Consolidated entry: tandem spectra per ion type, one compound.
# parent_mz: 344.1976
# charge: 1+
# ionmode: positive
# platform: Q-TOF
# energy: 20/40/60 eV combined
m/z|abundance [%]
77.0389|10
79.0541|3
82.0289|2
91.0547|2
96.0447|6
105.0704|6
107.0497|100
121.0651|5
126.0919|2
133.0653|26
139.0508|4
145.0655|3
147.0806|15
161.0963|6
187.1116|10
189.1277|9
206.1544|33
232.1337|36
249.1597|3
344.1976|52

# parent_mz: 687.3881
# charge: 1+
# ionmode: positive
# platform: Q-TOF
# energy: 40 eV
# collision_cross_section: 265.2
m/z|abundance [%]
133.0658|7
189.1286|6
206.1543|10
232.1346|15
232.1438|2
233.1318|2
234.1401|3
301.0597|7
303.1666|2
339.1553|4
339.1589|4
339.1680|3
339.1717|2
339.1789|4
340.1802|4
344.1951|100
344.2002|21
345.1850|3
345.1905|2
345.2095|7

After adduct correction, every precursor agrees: 343.1903 from 344.1976 as [M+H]+, 343.1904 from 687.3881 as [2M+H]+.
Give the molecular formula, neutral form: C19H25N3O3
What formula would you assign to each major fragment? from the [M+H]+ precursor, 232.1337 C14H18NO2+; 206.1544 C13H20NO+; 147.0806 C10H11O+; 133.0653 C9H9O+; 107.0497 C7H7O+
Structure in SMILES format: Cc1cc(CNC(=O)N2CCC(CCc3ccc(O)cc3)CC2)on1
